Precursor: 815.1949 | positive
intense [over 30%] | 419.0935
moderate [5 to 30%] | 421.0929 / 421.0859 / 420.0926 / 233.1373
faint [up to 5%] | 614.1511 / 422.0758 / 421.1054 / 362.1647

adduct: [2M+Na]+
neutral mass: 396.1023
formula: C17H21ClN4O3S
groups: amide, sulfonamide, benzene ring, piperidine, pyrazole, aryl chloride
smiles: CCS(=O)(=O)NC1CCN(C(=O)c2cnn(-c3ccc(Cl)cc3)c2)CC1
name: N-{1-[1-(4-chlorophenyl)-1H-pyrazole-4-carbonyl]piperidin-4-yl}ethane-1-sulfonamide
instrument: Bruker timsTOF Pro 2
collision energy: 20 eV
